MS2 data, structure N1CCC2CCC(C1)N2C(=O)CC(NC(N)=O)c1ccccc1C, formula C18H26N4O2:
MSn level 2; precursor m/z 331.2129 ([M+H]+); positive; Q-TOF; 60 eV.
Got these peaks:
77.0392 188
79.0549 424
81.0705 663
82.0668 324
85.0406 120
91.0549 480
93.0703 342
97.0402 146
99.0557 137
105.0703 82
108.0813 107
110.0972 347
111.0560 102
115.0550 858
117.0706 834
120.0815 614
125.0719 272
127.1239 498
145.0657 713
153.1031 999
